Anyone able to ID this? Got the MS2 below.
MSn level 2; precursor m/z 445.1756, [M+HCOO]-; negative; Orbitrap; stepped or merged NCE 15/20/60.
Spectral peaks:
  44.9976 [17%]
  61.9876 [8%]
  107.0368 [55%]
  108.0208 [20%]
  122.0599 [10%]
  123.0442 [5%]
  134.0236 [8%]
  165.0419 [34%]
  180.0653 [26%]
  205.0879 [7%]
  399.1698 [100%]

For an [M+HCOO]- ion, the uncharged species has mass 445.1756 - 44.9982 = 400.1774 Da.
With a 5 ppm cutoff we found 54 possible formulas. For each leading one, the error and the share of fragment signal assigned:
C17H25F5N2O3 -2.8 ppm, 97%
C25H24N2O3 -3.2 ppm, 100%
C16H26FN6O3P -3.5 ppm, 100%
Fragment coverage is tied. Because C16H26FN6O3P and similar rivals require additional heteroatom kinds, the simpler C25H24N2O3 is chosen (-3.2 ppm; RDBE 15).
Peak-by-peak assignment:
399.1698 C25H23N2O3-, loss of formic acid from the adduct (CH2O2)
180.0653 C9H10NO3-, loss of C17H15NO2
165.0419 C8H7NO3-, loss of C18H18NO2
134.0236 C7H4NO2-, loss of C19H21NO3
123.0442 C7H7O2-, loss of C19H18N2O3
122.0599 C7H8NO-, loss of C19H17NO4
108.0208 C6H4O2-, loss of C20H21N2O3
Suggested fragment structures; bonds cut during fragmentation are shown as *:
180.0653 *NC(=O)COc1ccc(OC)cc1
165.0419 *NC(=O)COc1ccc(O*)cc1
123.0442 *Oc1ccc(OC)cc1
108.0208 *Oc1ccc(O*)cc1
Taken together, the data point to COc1ccc(OCC(=O)NCC(c2ccccc2)c2c[nH]c3ccccc23)cc1 (C25H24N2O3).
